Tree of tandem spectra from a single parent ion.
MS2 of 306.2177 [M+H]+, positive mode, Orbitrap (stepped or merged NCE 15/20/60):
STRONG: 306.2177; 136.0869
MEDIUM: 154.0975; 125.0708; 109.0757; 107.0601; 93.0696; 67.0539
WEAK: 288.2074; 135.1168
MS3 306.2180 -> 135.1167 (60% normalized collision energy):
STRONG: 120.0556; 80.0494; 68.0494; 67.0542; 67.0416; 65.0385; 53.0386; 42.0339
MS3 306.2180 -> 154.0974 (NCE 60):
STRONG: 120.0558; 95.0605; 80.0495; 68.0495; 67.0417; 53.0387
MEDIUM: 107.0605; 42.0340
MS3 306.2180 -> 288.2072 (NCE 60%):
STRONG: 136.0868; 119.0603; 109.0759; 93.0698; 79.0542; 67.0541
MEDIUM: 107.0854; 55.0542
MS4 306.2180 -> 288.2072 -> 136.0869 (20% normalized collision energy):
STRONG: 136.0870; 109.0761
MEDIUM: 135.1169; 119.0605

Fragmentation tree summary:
C17H28N3O2+ -(C7H13N3O2)-> C10H15+
C17H28N3O2+ -(C10H16O)-> C7H12N3O+
C17H28N3O2+ -(H2O)-> C17H26N3O+ -(C10H16O)-> C7H10N3+
formula	C17H27N3O2
smiles	C1CCCC(CCCC(=O)N2CC(O)(c3ccnn3C)C2)C1
